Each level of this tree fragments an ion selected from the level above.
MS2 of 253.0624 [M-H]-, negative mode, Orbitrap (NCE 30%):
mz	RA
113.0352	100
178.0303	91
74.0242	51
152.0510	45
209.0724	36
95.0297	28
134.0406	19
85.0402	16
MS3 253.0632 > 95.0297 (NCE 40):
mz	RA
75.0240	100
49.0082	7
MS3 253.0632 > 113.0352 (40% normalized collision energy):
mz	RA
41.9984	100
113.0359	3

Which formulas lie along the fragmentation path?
C11H10FN2O4- -(C5H6N2O4)-> C6H4F-
C11H10FN2O4- -(C7H5FO2)-> C4H5N2O2-
Identify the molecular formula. C11H11FN2O4
Canonical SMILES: O=C(CNC(=O)c1ccc(F)cc1)NCC(=O)O
